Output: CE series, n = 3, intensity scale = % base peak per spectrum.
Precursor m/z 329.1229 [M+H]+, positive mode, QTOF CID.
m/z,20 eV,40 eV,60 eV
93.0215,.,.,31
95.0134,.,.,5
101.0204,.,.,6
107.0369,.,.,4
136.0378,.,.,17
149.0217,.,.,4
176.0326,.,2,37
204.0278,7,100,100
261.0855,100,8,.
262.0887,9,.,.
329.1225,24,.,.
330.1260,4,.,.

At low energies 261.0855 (C11H12F3N2O2+) dominates the spectrum; 204.0278 (C8H5F3NO2+) does so at high energies.
FRAGMENTS: 261.0855 C11H12F3N2O2+; 204.0278 C8H5F3NO2+; 176.0326 C7H5F3NO+
FORMULA: C14H15F3N4O2
SMILES: O=C(NCCCn1ccnc1)c1ccc(OCC(F)(F)F)nc1
